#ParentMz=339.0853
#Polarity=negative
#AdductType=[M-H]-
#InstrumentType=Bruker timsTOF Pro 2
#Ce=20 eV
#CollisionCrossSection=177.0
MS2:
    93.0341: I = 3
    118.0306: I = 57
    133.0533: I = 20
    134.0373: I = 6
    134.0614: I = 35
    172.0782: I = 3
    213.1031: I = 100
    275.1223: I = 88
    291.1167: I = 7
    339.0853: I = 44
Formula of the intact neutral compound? C15H20N2O3S2
Rings/DBs: 7
Contained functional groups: sulfonamide; thioether; benzene ring
Structure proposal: CCSC1CCC(NS(=O)(=O)Cc2noc3ccccc23)C1
